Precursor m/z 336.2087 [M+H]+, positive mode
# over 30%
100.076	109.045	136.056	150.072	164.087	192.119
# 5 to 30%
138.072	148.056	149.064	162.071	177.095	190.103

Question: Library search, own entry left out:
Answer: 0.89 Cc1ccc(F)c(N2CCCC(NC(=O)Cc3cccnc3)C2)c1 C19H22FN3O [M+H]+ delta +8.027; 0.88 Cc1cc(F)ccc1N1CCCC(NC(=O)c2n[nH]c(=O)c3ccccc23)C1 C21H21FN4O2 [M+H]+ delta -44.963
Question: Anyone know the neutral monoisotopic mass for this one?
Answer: 335.2009
Question: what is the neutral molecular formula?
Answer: C18H26FN3O2
Question: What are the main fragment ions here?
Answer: 192.119 C12H15FN+; 136.056 C8H7FN+; 100.076 C5H10NO+
Question: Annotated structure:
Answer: CNC(=O)CCCC(=O)NC1CCCN(c2cc(C)ccc2F)C1
Question: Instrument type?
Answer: Bruker timsTOF Pro 2
Question: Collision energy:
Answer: 60 eV
Question: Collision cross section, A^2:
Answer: 181.4
